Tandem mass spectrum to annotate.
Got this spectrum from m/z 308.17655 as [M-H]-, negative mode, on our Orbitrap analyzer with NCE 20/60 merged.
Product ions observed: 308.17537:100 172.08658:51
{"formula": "C19H23N3O", "smiles": "O=C(CC1CC2CCC1C2)Nc1ccc2nc(C)c(C)nc2c1"}
